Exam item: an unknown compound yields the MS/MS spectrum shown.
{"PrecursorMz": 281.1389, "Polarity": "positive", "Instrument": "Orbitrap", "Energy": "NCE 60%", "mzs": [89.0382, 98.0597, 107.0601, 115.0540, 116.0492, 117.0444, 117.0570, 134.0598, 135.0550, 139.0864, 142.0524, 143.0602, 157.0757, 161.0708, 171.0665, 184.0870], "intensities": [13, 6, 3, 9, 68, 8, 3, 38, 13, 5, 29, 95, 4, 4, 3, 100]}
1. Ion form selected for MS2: [M+H]+
2. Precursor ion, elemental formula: C16H17N4O+
3. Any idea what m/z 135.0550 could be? C7H7N2O+
4. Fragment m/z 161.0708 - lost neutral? C7H8N2
5. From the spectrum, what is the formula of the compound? C16H16N4O
6. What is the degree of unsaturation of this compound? 11
7. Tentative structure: CCc1cc(Oc2ccc(-n3cccn3)cc2)nc(C)n1
8. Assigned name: 4-ethyl-2-methyl-6-[4-(1H-pyrazol-1-yl)phenoxy]pyrimidine
